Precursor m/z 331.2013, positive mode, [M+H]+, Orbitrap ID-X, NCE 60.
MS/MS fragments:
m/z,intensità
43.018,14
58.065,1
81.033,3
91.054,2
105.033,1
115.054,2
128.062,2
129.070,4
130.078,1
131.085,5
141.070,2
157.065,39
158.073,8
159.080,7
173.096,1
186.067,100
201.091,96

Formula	C19H26N2O3
Groups	alcohol; secondary amine; tertiary amine; benzene ring; morpholine; furan
Smiles	CC(O)c1ccc(-c2ccc(CNCCN3CCOCC3)o2)cc1
Name	1-{4-[5-({[2-(morpholin-4-yl)ethyl]amino}methyl)furan-2-yl]phenyl}ethanol
